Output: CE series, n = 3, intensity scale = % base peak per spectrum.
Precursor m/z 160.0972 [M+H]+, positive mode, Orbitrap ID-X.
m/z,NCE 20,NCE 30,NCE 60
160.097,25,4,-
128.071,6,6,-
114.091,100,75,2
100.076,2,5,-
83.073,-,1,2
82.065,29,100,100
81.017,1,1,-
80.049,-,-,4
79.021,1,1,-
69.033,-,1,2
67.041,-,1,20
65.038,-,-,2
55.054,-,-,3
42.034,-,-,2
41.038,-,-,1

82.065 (C5H8N+) becomes the base peak at high energy, while 114.091 (C6H12NO+) holds that role at low energy.
1. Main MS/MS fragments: 114.091 C6H12NO+; 82.065 C5H8N+; 67.041 C4H5N+
2. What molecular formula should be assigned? C7H13NO3
3. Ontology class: Organic acids and derivatives / Carboxylic acids and derivatives
4. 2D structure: COC1CC(C(=O)O)N(C)C1
5. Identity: (2S,4S)-4-Methoxy-1-methylpyrrolidine-2-carboxylic acid
6. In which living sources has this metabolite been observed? Petiveria alliacea
